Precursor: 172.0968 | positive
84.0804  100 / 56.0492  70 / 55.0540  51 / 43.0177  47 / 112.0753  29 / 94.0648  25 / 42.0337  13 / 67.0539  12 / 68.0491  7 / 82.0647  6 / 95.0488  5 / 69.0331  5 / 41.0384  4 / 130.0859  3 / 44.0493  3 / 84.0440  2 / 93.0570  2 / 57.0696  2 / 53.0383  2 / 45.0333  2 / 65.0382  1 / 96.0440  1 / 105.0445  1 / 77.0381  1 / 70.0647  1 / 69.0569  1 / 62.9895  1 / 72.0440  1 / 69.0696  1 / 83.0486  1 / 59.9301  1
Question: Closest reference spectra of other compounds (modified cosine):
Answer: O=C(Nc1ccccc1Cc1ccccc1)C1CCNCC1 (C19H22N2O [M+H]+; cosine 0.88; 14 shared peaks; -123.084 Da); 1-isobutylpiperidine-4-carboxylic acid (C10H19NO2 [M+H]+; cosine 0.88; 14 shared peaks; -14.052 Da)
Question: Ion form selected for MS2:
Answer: [M+H]+
Question: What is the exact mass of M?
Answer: 171.0895
Question: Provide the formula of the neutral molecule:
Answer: C8H13NO3
Question: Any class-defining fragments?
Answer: 84.0804 = tetrahydropyridinium (piperidine type)
Question: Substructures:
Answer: carboxylic acid, amide, piperidine
Question: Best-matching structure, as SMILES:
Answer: CC(=O)N1CCC(C(=O)O)CC1
Question: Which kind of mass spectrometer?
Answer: Orbitrap ID-X
Question: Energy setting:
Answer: NCE 60%
